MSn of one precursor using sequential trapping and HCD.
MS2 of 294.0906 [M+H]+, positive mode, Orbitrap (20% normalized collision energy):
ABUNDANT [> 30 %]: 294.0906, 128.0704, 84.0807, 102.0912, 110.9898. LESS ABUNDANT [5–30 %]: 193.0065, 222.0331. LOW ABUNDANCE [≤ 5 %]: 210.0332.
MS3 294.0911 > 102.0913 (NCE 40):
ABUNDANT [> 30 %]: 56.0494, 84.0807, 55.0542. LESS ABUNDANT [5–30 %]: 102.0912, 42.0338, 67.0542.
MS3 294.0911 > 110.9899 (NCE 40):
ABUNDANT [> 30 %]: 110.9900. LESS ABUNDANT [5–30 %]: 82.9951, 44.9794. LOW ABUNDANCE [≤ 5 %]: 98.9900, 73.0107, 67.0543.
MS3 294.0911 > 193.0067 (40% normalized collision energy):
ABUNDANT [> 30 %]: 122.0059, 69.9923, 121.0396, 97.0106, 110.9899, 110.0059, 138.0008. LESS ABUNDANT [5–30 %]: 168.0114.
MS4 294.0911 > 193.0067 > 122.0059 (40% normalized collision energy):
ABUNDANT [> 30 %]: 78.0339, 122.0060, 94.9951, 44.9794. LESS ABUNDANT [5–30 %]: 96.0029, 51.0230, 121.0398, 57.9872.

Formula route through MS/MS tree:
C13H16N3O3S+ -(C8H4N2O2S)-> C5H12NO+
C13H16N3O3S+ -(C5H11NO)-> C8H5N2O2S+ -(C2HNO2)-> C6H4NS+
{"formula": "C13H15N3O3S", "smiles": "O=C(Nc1cc(-c2cccs2)on1)N1CCC(O)CC1"}
